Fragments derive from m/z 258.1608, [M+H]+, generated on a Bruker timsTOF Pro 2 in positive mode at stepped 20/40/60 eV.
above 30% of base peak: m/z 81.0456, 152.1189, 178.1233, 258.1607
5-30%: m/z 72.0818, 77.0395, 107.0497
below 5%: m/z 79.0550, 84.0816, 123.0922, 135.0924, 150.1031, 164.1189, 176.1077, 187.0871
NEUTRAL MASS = 257.1528
PRECURSOR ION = C15H20N3O+
FRAGMENTS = 178.1233 C11H16NO+; 152.1189 C8H14N3+; 81.0456 C4H5N2+
DIAGNOSTIC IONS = 77.0395 = phenyl
FORMULA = C15H19N3O
RDBE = 8
GROUPS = tertiary amine; benzene ring; imidazole
SMILES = CC1(C)CN(Cc2c[nH]cn2)Cc2ccccc2O1
NAME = 4-[(1H-imidazol-4-yl)methyl]-2,2-dimethyl-2,3,4,5-tetrahydro-1,4-benzoxazepine
